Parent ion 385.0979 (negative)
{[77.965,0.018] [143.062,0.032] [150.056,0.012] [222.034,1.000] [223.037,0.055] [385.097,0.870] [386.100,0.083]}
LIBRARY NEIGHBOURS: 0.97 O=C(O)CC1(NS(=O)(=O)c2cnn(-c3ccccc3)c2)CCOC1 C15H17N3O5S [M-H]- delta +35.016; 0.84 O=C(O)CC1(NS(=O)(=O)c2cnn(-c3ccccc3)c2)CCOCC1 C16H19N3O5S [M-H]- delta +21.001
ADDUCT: [M-H]-
NEUTRAL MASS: 386.1049
FORMULA: C18H18N4O4S
FRAGMENTS: 222.034 C9H8N3O2S-, 143.062 C9H7N2-
RDBE: 12
SMILES: O=C(O)C(CNS(=O)(=O)c1cnn(-c2ccccc2)c1)Cc1ccccn1
INSTRUMENT: Bruker timsTOF Pro 2
COLLISION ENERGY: 20 eV
CCS: 187.5
